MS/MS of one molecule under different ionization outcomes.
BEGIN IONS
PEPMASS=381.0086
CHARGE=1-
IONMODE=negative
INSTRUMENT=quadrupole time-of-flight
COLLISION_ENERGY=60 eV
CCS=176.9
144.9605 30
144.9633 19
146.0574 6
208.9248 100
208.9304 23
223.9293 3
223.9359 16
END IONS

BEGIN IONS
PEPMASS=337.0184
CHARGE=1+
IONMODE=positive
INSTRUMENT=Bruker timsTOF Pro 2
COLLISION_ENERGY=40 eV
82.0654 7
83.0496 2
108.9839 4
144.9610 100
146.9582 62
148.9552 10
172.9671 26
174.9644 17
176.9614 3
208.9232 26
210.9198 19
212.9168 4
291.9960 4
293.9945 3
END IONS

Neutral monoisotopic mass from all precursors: 336.0104 from 381.0086 as [M+HCOO]-; 336.0111 from 337.0184 as [M+H]+.
- Chemical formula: C12H14Cl2N2O3S
- Fragment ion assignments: from the [M+HCOO]- precursor, 223.9359 C6H4Cl2NO2S-; 208.9248 C6H3Cl2O2S-
- SMILES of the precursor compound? CC1CN(S(=O)(=O)c2ccc(Cl)c(Cl)c2)CC1C(N)=O
